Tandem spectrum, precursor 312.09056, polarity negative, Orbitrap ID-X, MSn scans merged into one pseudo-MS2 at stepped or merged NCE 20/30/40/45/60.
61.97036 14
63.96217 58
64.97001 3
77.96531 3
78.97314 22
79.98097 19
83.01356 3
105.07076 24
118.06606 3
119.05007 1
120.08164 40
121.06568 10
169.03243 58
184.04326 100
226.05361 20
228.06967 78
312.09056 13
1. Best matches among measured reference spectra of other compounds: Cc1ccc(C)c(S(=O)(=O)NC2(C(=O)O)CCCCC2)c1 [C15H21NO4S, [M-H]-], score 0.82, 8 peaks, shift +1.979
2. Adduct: [M-H]-
3. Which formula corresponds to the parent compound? C14H19NO5S
4. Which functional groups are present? carboxylic acid, sulfonamide, benzene ring, morpholine
5. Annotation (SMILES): Cc1ccc(S(=O)(=O)N2CCOC(CC(=O)O)C2)cc1C
